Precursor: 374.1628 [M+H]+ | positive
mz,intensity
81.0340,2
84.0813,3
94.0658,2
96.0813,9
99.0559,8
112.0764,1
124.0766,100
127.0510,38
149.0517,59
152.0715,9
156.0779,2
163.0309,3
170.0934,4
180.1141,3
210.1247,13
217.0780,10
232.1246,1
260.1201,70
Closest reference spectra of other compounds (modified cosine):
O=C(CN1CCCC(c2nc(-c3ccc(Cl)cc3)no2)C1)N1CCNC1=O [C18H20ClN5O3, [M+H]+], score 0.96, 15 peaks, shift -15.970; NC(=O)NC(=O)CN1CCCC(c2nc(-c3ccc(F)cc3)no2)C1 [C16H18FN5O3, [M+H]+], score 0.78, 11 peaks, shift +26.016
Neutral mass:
373.1550
Write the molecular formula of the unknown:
C18H20FN5O3
Fragment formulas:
260.1201 C14H15FN3O+, 217.0780 C12H10FN2O+, 149.0517 C8H6FN2+
Structure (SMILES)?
N1CCN(C(=O)CN2CCCC(c3nc(-c4ccc(F)cc4)no3)C2)C1=O
Instrument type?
Bruker timsTOF Pro 2
CE:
40 eV
Collision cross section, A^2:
194.7
